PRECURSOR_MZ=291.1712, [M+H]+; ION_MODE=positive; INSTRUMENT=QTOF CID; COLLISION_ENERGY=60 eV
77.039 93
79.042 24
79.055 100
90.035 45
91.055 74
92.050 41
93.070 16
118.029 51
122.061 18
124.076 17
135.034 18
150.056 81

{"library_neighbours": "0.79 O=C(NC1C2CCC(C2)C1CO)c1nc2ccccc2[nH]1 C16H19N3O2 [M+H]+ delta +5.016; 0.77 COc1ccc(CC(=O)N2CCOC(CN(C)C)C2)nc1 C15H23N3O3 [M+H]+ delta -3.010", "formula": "C16H22N2O3", "precursor_ion": "C16H23N2O3+", "fragments": "150.056 C8H8NO2+; 118.029 C7H4NO+; 92.050 C6H6N+; 91.055 C7H7+; 90.035 C6H4N+; 79.055 C6H7+; 79.042 C5H5N+; 77.039 C6H5+", "smiles": "C1CCC12CC(O)CCN2C(=O)Cc1ccc(OC)cn1"}
